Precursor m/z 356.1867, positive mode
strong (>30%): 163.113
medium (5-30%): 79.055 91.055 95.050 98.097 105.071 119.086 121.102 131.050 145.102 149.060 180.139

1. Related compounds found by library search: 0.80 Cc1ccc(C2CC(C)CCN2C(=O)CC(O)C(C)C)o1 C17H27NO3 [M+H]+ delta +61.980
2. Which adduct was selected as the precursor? [M+H]+
3. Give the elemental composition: C21H25NO4
4. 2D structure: Cc1ccc(C2CCCCCN2C(=O)CCc2ccc(C(=O)O)cc2)o1
5. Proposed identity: 4-{3-[2-(5-methylfuran-2-yl)azepan-1-yl]-3-oxopropyl}benzoic acid
6. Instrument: Bruker timsTOF Pro 2
7. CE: 20/40/60 eV combined
8. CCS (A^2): 188.0
